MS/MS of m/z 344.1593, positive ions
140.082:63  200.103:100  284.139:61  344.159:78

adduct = [M+H]+
formula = C18H21N3O4
fragments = 284.139 C16H18N3O2+; 200.103 C8H14N3O3+; 140.082 C6H10N3O+
smiles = c1(=O)c(CC(NC(=O)C2Cc3ccccc3C2)C(=O)OC)c[nH]n1C
instrument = Orbitrap ID-X
collision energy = NCE 20%
